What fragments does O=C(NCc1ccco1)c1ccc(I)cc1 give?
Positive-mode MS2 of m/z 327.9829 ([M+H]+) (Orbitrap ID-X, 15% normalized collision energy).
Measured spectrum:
81.033 <45%> | 105.070 <6%> | 230.930 <100%> | 249.930 <2%> | 259.957 <25%> | 327.980 <8%>
